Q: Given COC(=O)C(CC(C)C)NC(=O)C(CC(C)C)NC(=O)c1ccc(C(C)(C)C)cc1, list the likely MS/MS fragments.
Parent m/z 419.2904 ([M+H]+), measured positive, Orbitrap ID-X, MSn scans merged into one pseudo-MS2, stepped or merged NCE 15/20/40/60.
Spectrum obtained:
high: 274.1801,161.0962. mid: 246.1853,146.1174,146.0727,118.0777,117.0699,105.0699,91.0542,86.0963. low: 115.0542,103.0542,90.0464,79.0542,77.0385,57.0699,44.0495.
